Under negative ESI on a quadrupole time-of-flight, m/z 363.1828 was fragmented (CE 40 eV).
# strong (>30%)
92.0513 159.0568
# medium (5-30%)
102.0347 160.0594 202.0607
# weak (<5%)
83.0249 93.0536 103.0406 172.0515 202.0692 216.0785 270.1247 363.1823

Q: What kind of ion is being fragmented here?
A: [M-H]-
Q: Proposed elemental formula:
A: C21H24N4O2
Q: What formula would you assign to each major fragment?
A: 159.0568 C9H7N2O-; 102.0347 C7H4N-; 92.0513 C6H6N-
Q: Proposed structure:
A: Cc1nnc(-c2cccc(C(=O)NCC(Nc3ccccc3)C(C)C)c2)o1
